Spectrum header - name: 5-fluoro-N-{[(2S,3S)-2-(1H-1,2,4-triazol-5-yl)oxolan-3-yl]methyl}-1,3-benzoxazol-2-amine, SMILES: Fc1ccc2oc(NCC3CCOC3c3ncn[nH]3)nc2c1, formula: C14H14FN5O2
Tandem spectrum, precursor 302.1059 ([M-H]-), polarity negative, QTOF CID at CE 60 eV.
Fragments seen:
big peaks: 151.0312 [C7H4FN2O-]. mid-size peaks: 108.0573; 130.0181. small peaks: 150.0255.
